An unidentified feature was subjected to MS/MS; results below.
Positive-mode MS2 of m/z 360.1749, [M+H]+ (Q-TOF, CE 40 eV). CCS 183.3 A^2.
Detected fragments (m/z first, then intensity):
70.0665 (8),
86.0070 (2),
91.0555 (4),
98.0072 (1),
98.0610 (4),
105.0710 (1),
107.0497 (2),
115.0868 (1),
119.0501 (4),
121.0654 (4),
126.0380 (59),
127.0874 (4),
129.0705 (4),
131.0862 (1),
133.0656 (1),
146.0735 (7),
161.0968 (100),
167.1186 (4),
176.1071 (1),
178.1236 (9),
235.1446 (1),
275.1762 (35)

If [M+H]+ is correct, the neutral compound is 360.1749 - 1.0073 = 359.1676 Da.
Neutral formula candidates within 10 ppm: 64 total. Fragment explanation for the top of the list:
C12H25N9S2 +0.5 ppm, 100%
C16H26FN3O3S -0.7 ppm, 100%
C19H25N3O2S +2.4 ppm, 100%
C14H26ClN7S +4.8 ppm, 100%
C16H23F2N3O4 +5.5 ppm, 100%
Fragment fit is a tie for C19H25N3O2S and C12H25N9S2. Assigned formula C19H25N3O2S (+2.4 ppm, RDBE 9).
Fragment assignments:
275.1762 C16H23N2O2+, loss of C3H3NS
178.1236 C11H16NO+, loss of C8H10N2OS
161.0968 C11H13O+, loss of C8H13N3OS
126.0380 C6H8NS+, loss of C13H18N2O2
70.0665 C4H8N+, loss of C15H18N2O2S; pyrrolinium (proline/pyrrolidine immonium)
It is 1-[2-(4-methoxyphenyl)pyrrolidin-1-yl]-2-{[2-(1,3-thiazol-2-yl)propan-2-yl]amino}ethan-1-one, C19H25N3O2S; SMILES string n1ccsc1C(C)(C)NCC(=O)N1CCCC1c1ccc(OC)cc1.
